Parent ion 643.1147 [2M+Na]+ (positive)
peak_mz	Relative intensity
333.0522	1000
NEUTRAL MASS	310.0623
FORMULA	C13H14N2O5S
INSTRUMENT	Bruker timsTOF Pro 2
COLLISION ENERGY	40 eV
CCS	250.9
